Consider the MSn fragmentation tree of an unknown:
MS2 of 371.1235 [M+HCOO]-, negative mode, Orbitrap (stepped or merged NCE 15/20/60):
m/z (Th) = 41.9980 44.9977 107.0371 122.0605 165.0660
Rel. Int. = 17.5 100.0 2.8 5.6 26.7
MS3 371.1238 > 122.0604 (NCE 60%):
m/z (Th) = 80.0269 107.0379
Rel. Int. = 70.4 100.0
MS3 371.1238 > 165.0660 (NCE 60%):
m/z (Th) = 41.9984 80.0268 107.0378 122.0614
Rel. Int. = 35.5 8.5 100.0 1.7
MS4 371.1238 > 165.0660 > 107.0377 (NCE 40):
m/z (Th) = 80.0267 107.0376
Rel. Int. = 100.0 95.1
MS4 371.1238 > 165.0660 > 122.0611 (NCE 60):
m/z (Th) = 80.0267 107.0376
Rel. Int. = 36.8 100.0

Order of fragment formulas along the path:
C19H19N2O6- -(C12H11NO5)-> C7H8NO-
C19H19N2O6- -(C11H10O4)-> C8H9N2O2- -(C2H4NO)-> C6H5NO-
C19H19N2O6- -(C11H10O4)-> C8H9N2O2- -(CHNO)-> C7H8NO-
Suggest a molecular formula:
C18H18N2O4
Candidate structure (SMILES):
COc1cccc(NC(=O)NCC(c2ccco2)c2ccco2)c1
